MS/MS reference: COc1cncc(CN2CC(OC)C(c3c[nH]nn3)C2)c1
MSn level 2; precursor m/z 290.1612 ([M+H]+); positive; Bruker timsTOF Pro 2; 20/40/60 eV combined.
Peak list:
79.0415 11
80.0494 18
92.0496 15
108.0686 18
122.0606 100
124.0760 86
151.0870 13
290.1617 72
